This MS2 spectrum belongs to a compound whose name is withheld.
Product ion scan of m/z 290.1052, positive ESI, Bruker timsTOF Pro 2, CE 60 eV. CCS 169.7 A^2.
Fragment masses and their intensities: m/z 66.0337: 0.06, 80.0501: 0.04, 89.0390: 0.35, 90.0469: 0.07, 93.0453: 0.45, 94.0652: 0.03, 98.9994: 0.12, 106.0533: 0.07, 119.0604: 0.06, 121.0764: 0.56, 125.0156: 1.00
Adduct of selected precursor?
[M+H]+
What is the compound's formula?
C15H16ClN3O
What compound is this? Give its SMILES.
Cc1nccnc1C(C)NC(=O)Cc1ccc(Cl)cc1
